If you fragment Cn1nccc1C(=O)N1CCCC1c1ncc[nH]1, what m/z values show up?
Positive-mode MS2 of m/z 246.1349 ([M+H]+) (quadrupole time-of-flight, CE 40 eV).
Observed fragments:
>30%: 121.077 [C7H9N2+] 109.040 [C5H5N2O+] 106.053 [C6H6N2+]
5-30%: 119.061 [C7H7N2+] 81.045 [C4H5N2+]
<5%: 108.069 [C6H8N2+] 94.067 [C6H8N+] 91.055
